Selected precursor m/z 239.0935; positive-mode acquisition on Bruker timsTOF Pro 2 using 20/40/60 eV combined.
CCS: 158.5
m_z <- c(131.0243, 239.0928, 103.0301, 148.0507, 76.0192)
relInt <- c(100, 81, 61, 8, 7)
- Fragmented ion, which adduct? [M+H-CH3OH]+
- Molecular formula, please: C14H14N4O2
- SMILES: COC1(c2noc(-c3ccc(C#N)nc3)n2)CCCC1
